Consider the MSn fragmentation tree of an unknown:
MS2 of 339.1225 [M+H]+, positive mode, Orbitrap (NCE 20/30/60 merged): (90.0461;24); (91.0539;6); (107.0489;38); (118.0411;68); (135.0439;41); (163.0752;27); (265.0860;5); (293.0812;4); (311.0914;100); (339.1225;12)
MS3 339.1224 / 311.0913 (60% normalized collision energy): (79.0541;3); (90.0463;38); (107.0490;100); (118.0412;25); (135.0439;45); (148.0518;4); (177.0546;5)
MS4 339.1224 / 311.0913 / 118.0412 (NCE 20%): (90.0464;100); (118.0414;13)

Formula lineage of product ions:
C20H19O5+, minus C2H4 gives C18H15O5+, minus C10H9O4 gives C8H6O+
1. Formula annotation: C20H18O5
2. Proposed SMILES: CCOC(=O)c1ccc(COc2ccc3c(C)cc(=O)oc3c2)cc1
